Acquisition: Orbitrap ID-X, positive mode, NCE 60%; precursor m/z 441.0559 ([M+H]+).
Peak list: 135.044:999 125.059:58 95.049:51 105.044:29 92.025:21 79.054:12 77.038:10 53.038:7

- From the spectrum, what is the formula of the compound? C20H17BrN4O3
- Inferred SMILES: COc1ccc(C(=O)Nc2nccnc2C(=O)NCc2ccc(Br)cc2)cc1
- Name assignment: N-[(4-BROMOPHENYL)METHYL]-3-(4-METHOXYBENZAMIDO)PYRAZINE-2-CARBOXAMIDE
